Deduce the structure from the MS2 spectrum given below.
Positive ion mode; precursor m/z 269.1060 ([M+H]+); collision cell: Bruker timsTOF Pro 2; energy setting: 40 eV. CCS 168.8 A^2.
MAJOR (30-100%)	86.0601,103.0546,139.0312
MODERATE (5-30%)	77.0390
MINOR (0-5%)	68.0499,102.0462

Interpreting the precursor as [M+H]+ gives M = 269.1060 - 1.0073, i.e. 268.0987 Da.
The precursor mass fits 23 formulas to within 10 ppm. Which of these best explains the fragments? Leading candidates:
C11H16N4O2S -2.5 ppm, 100%
C13H17ClN2O2 +3.2 ppm, 100%
C12H17N2O3P +3.9 ppm, 100%
C13H17ClN2O2 or C11H16N4O2S? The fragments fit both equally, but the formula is C13H17ClN2O2 (+3.2 ppm, RDBE 6).
Fragment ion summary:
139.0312 C8H8Cl+, loss of C5H10N2O2
103.0546 C8H7+, loss of C5H11ClN2O2
86.0601 C4H8NO+, loss of C9H10ClNO
77.0390 C6H5+, loss of C7H13ClN2O2; phenyl
68.0499 C4H6N+, loss of C9H12ClNO2
Putative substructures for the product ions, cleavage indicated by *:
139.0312 *C(C)c1ccc(Cl)cc1
103.0546 *c1ccc(C(*)C)cc1
86.0601 *C1CC(O)CN1
77.0390 *c1ccc(*)cc1
Confirmed: CC(NC(=O)C1CC(O)CN1)c1ccc(Cl)cc1 (C13H17ClN2O2).
